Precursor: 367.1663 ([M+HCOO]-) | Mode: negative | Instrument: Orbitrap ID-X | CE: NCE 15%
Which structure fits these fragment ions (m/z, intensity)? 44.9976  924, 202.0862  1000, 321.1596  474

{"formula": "C20H22N2O2", "smiles": "Cc1ccc(N2CC(C(=O)NC(C)c3ccccc3)CC2=O)cc1"}
